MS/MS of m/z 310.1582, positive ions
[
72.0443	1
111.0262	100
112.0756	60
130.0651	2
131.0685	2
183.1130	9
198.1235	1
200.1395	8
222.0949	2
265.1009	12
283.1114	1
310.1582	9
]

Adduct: [M+H]+
Which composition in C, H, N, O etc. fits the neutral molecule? C15H23N3O2S
What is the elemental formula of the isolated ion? C15H24N3O2S+
Structural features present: amide; urea; piperidine; thiophene
Canonical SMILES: Cc1ccc(CNC(=O)C2CCN(C(=O)N(C)C)CC2)s1
Which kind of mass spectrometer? Orbitrap ID-X
Collision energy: NCE 20
